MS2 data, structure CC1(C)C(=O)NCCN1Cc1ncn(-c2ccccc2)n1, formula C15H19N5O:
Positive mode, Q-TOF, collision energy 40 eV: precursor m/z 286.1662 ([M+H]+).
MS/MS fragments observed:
strong (>30%): 158.0720 103.0547 201.1140
medium (5-30%): 131.0609 112.0764 113.1079 77.0394
weak (<5%): 215.1295 172.0874
Collision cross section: 171.0
